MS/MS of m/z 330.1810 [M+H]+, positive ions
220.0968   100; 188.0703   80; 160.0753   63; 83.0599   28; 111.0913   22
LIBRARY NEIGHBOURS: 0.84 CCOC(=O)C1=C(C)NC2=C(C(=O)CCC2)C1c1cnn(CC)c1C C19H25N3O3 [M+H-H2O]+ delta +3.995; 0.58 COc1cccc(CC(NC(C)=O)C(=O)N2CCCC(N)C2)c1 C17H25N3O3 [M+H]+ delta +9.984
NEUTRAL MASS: 329.1739
CANDIDATE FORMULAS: C18H23N3O3 (-0.7 ppm), C13H24ClN7O (+1.9 ppm), C18H26ClF2N (+4.7 ppm); 17 CHNOPSFCl formulas within 5 ppm
FORMULA: C18H23N3O3
FRAGMENTS: 220.0968 C12H14NO3+, 188.0703 C11H10NO2+, 160.0753 C10H10NO+, 111.0913 C6H11N2+, 83.0599 C4H7N2+
SMILES: CCn1cc(C2C(C(=O)OC)=C(C)NC3=C2C(=O)CCC3)c(C)n1
INSTRUMENT: Orbitrap ID-X
COLLISION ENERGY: 60% (normalized)
